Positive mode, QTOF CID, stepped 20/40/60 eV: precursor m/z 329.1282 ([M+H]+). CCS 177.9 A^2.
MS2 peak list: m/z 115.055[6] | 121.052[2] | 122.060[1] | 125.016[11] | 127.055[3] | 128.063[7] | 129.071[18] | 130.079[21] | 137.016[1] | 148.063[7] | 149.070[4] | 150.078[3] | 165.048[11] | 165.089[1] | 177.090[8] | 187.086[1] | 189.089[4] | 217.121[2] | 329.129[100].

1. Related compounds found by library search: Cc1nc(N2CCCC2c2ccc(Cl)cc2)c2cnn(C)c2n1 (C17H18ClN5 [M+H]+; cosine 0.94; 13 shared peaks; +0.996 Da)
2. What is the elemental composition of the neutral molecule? C16H17ClN6
3. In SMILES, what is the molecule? Cn1ncc2c(N3CCCC3c3ccc(Cl)cc3)nc(N)nc21
